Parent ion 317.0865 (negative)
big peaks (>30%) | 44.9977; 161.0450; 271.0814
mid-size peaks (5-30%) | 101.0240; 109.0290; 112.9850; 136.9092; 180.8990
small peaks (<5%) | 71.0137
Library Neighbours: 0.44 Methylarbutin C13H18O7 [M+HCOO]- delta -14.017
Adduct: [M+HCOO]-
Formula: C12H16O7
Fragments: 271.0814 C12H15O7-, 161.0450 C6H9O5-, 44.9977 CHO2-
Class: Organooxygen compounds / Carbohydrates and carbohydrate conjugates
Smiles: OCC1OC(Oc2ccc(O)cc2)C(O)C(O)C1O
Reported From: Arctostaphylos uva-ursi, Pyrus communis, Viburnum dilatatum, Vaccinium arctostaphylos and 43 more
Instrument: Orbitrap ID-X
Collision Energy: 15% (normalized)
